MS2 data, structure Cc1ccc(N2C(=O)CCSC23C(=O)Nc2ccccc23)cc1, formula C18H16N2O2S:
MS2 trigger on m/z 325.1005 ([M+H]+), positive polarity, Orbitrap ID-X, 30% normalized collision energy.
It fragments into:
m/z, Relative intensity, assignment
108.0808, 4, C7H10N+
130.0652, 6, C9H8N+
132.0444, 13, C8H6NO+
134.0600, 5, C8H8NO+
160.0758, 6, C10H10NO+
162.0914, 50, C10H12NO+
174.0373, 5, C10H8NS+
185.0472, 7, C11H7NO2+
190.0322, 100, C10H8NOS+
192.0478, 8, C10H10NOS+
218.0272, 56, C11H8NO2S+
237.1023, 47, C15H13N2O+
